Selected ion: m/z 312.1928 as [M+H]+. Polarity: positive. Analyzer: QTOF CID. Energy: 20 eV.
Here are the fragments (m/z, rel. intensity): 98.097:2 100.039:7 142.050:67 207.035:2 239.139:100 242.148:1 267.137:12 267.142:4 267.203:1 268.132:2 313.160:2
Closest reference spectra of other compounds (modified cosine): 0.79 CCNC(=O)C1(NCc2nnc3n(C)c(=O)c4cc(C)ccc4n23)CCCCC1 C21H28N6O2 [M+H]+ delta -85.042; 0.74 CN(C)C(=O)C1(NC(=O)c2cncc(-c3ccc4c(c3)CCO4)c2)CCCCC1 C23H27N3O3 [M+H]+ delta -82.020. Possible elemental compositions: C12H26FN3O5 (-0.4 ppm), C14H30ClNO4 (-2.6 ppm), C15H25N3O4 (+3.3 ppm), C15H26ClN5 (-6.9 ppm), C16H26FN3S (+7.6 ppm); 20 CHNOPSFCl formulas within 10 ppm. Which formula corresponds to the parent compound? C15H25N3O4. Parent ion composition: C15H26N3O4+. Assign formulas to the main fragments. 267.137 C13H19N2O4+; 239.139 C12H19N2O3+; 142.050 C6H8NO3+; 100.039 C4H6NO2+. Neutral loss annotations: C2H7N (dimethylamine or ethylamine) to 267.137. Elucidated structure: CCNC(=O)C1(NC(=O)CCN2CCOC2=O)CCCCC1.
